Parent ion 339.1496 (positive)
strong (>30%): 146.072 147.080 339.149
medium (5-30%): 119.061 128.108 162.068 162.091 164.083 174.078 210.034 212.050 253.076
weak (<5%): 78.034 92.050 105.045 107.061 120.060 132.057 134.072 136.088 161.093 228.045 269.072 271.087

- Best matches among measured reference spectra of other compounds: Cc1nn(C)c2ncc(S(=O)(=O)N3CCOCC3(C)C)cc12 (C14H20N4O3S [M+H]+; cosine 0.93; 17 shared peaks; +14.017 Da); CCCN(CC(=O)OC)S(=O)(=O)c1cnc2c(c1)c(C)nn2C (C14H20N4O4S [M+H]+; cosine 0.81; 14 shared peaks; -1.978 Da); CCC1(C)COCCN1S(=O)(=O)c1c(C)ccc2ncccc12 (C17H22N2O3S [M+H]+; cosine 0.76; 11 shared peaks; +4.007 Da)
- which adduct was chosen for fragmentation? [M+H]+
- Molecular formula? C15H22N4O3S
- Which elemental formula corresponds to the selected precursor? C15H23N4O3S+
- Assign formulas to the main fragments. 253.076 C10H13N4O2S+; 212.050 C8H10N3O2S+; 210.034 C8H8N3O2S+; 146.072 C8H8N3+; 128.108 C7H14NO+
- Best-matching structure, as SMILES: CCC1(C)COCCN1S(=O)(=O)c1cnc2c(c1)c(C)nn2C
- Instrument: Bruker timsTOF Pro 2
- CE: stepped 20/40/60 eV
- Collision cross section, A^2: 180.1
